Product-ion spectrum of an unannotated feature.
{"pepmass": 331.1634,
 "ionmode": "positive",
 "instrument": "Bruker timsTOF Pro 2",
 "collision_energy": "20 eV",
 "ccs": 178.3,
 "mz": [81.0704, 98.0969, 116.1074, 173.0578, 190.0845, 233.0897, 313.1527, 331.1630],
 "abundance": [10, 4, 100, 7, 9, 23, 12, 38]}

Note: [M+H]+ assumed; M = 331.1634 - 1.0073 = 330.1561 Da.
Of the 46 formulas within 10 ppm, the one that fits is C16H21F3N2O2 (+1.9 ppm, RDBE 6).
Interpreting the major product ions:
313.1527 C16H20F3N2O+, loss of water (H2O)
233.0897 C10H12F3N2O+, loss of C6H10O
190.0845 C9H11F3N+, loss of C7H11NO2
173.0578 C9H8F3+, loss of C7H14N2O2
116.1074 C6H14NO+, loss of C10H8F3NO
98.0969 C6H12N+, loss of C10H10F3NO2
81.0704 C6H9+, loss of C10H13F3N2O2
The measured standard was 3-[(1S,3R)-3-(hydroxymethyl)cyclopentyl]-1-{[2-methyl-4-(trifluoromethyl)phenyl]methyl}urea (C16H21F3N2O2), SMILES Cc1cc(C(F)(F)F)ccc1CNC(=O)NC1CCC(CO)C1.
